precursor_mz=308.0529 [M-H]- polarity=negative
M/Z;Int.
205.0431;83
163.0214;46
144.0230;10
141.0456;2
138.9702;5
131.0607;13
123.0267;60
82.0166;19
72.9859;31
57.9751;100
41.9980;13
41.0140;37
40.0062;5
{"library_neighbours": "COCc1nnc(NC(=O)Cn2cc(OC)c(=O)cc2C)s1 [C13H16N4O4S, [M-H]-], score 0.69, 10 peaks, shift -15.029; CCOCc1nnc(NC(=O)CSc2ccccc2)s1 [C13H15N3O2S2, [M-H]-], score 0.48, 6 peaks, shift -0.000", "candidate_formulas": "C18H9F2NO2 (+0.1 ppm), C10H19ClF3NS2 (+0.7 ppm), C13H15N3O2S2 (-1.3 ppm), C12H11N3O7 (+1.5 ppm), C15H10F3NO3 (-3.6 ppm); 36 CHNOPSFCl formulas within 5 ppm", "formula": "C13H15N3O2S2", "diagnostic_ions": "41.9980 = cyanate", "rdbe": "8", "smiles": "COCc1nnc(NC(=O)CSc2ccc(C)cc2)s1", "name": "N-(5-Methoxymethyl-[1,3,4]thiadiazol-2-yl)-2-p-tolylsulfanyl-acetamide", "instrument": "Orbitrap ID-X", "collision_energy": "60% (normalized)"}
